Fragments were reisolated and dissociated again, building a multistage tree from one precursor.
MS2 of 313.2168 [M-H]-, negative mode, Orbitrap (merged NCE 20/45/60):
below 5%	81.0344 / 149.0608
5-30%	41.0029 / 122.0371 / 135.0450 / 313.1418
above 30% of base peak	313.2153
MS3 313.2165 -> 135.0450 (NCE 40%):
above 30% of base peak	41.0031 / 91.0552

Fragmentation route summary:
C21H29O2- -(C13H22)-> C8H7O2-
FORMULA: C21H30O2
CLASS: Benzenoids > Phenols > Benzenediols
SMILES: c1(CCCCCCCC=CCC=CCC=C)cc(O)cc(O)c1
NAME: Cardol triene
MAIN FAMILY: Anacardiaceae
